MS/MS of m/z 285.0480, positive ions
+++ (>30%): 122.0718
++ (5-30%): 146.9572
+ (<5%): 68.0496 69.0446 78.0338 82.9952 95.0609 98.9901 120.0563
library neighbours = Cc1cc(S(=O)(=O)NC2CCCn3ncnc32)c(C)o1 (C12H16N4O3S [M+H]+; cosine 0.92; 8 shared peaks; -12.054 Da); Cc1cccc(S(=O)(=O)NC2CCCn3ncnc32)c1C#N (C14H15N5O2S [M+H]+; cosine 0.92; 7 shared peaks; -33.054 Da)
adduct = [M+H]+
formula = C10H12N4O2S2
fragments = 146.9572 C4H3O2S2+; 122.0718 C6H8N3+; 68.0496 C4H6N+
groups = sulfonamide, thiophene
smiles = O=S(=O)(NC1CCCn2ncnc21)c1cccs1
name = N-{5H,6H,7H,8H-[1,2,4]triazolo[1,5-a]pyridin-8-yl}thiophene-2-sulfonamide
instrument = Bruker timsTOF Pro 2
collision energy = 40 eV
ccs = 157.1
